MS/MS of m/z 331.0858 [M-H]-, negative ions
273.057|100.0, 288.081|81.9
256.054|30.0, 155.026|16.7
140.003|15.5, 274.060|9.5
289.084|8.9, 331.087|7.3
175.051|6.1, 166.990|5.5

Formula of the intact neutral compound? C17H17ClN2O3. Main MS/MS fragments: 288.081 C16H15ClNO2-, 273.057 C15H12ClNO2-, 256.054 C15H11ClNO-. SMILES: COc1ccc(Cl)cc1CC(=O)NC(C(N)=O)c1ccccc1. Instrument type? Bruker timsTOF Pro 2. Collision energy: 20 eV. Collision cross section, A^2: 176.6.
